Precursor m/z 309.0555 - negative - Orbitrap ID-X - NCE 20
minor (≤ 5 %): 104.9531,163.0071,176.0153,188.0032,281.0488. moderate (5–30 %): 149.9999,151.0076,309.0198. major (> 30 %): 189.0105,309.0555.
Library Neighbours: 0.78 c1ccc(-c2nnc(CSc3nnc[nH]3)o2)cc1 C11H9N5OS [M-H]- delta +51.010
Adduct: [M-H]-
Formula: C14H10N6OS
Fragments: 151.0076 C5H3N4S-, 149.9999 C5H2N4S-
Smiles: c1ccc(-c2nnc(CSc3ncnc4nc[nH]c34)o2)cc1
